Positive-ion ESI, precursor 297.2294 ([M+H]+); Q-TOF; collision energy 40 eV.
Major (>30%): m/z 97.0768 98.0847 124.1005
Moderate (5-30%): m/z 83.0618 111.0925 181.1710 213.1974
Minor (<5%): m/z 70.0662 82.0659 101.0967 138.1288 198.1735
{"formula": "C15H28N4O2", "smiles": "CCC(C)C(CN1CCN(C)C(c2nc(C)no2)C1)OC"}
